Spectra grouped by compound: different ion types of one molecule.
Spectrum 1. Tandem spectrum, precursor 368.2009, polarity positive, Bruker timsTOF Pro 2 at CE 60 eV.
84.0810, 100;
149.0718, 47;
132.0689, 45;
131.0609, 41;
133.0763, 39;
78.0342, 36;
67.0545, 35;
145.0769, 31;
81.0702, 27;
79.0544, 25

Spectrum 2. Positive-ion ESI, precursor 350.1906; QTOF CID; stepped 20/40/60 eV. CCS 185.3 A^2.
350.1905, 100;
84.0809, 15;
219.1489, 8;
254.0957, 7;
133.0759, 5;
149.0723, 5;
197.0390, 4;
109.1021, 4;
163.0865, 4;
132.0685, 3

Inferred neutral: 367.1936 from 368.2009 as [M+H]+; 367.1939 from 350.1906 as [M+H-H2O]+
{"formula": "C18H29N3O3S", "fragments": "from the [M+H-H2O]+ precursor, 254.0957 C11H16N3O2S+, 219.1489 C13H19N2O+, 109.1021 C8H13+, 84.0809 C5H10N+", "smiles": "C1CCCCN1S(=O)(=O)c1ccc(NCC2(C(O)C(C)C)CC2)nc1", "name": "2-methyl-1-[1-({[5-(piperidine-1-sulfonyl)pyridin-2-yl]amino}methyl)cyclopropyl]propan-1-ol"}
